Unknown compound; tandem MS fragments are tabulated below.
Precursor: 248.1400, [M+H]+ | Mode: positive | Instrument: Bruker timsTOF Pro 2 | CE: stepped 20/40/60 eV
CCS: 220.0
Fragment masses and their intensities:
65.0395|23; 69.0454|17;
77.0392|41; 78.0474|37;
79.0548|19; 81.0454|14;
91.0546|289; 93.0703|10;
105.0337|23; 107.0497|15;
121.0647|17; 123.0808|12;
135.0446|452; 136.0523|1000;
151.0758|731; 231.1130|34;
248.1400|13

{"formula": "C13H17N3O2", "smiles": "COc1cccc(CNCc2ncc[nH]2)c1OC", "name": "[(2,3-dimethoxyphenyl)methyl][(1H-imidazol-2-yl)methyl]amine"}
